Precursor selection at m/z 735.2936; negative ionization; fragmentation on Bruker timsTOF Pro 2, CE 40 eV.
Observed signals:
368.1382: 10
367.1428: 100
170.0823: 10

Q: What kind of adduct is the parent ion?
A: [2M-H]-
Q: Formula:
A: C18H25ClN2O4
Q: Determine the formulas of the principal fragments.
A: 367.1428 C18H24ClN2O4-, 170.0823 C8H12NO3-
Q: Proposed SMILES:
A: C(C(C)C)C(CNC(=O)N1CCOC(c2cccc(Cl)c2)C1)C(=O)O
